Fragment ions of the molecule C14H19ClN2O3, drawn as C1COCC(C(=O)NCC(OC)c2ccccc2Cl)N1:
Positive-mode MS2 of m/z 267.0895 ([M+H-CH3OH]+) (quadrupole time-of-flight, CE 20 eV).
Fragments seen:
86.0607 799 C4H8NO+
118.0669 47 C8H8N+
119.0735 50 C8H9N+
154.0419 469 C8H9ClN+
182.0378 999 C9H9ClNO+
267.0888 194 C13H16ClN2O2+
